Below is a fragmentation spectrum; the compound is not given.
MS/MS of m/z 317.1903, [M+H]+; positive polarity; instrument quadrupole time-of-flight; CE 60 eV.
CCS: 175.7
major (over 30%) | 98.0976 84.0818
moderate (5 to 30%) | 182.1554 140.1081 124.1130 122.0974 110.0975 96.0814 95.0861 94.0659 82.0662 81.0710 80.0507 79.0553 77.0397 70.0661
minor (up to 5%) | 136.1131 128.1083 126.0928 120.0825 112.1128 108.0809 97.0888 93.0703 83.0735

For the [M+H]+ case the neutral comes to 317.1903 - 1.0073 = 316.1830 Da.
22 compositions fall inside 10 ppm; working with C15H28N2O3S (+3.0 ppm; RDBE 3).
Fragment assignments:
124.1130 C8H14N+, loss of C7H15NO3S
98.0976 C6H12N+, loss of C9H17NO3S
96.0814 C6H10N+, loss of C9H19NO3S
84.0818 C5H10N+, loss of C10H19NO3S; tetrahydropyridinium (piperidine type)
82.0662 C5H8N+, loss of C10H21NO3S
81.0710 C6H9+, loss of C9H20N2O3S
79.0553 C6H7+, loss of C9H22N2O3S
The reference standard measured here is 1-[4-(pyrrolidine-1-sulfonyl)piperidin-1-yl]hex-5-en-2-ol, C15H28N2O3S, C=CCCC(O)CN1CCC(S(=O)(=O)N2CCCC2)CC1.
